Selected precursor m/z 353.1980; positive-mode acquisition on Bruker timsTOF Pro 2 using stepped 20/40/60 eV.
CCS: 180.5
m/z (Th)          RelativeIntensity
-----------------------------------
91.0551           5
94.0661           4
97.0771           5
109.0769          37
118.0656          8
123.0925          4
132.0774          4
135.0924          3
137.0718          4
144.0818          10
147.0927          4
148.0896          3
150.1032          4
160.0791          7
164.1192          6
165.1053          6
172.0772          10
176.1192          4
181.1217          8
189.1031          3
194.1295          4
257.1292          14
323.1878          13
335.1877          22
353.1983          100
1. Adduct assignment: [M+H]+
2. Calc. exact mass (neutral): 352.1899
3. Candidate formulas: C20H24N4O2 (+2.3 ppm), C17H28ClF3N2 (+4.0 ppm), C15H25ClN8 (+4.7 ppm), C17H25F5N2 (-8.7 ppm), C13H29N4O5P (+9.0 ppm); 40 CHNOPSFCl formulas within 10 ppm
4. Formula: C20H24N4O2
5. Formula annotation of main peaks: 335.1877 C20H23N4O+, 257.1292 C15H17N2O2+, 109.0769 C6H9N2+
6. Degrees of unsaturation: 11
7. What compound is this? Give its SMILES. Cc1ccc(-c2cc(CNC3CCOC3c3cn(C)nc3C)on2)cc1
